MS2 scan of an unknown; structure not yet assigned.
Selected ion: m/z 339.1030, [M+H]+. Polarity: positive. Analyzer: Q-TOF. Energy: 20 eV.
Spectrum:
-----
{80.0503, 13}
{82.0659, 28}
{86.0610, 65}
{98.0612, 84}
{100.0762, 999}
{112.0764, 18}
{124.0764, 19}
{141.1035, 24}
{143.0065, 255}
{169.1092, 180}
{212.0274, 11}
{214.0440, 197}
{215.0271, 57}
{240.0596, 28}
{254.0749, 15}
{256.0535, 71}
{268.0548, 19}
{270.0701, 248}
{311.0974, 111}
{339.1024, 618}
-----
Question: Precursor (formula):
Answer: C15H17ClFN4O2+
Question: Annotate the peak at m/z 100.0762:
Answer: C5H10NO+
Question: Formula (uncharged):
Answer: C15H16ClFN4O2
Question: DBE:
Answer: 9
Question: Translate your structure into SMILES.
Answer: O=C(Cc1c(F)cccc1Cl)N1CCOC(Cn2ccnn2)C1
